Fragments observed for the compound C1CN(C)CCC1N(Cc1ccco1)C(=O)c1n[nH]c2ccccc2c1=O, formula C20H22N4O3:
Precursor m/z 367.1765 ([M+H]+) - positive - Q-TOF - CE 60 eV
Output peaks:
mz <- c(81.0346, 90.0347, 94.0660, 96.0818, 98.0972, 145.0403, 172.0513, 173.0354)
h <- c(100, 4, 8, 62, 17, 17, 6, 5)
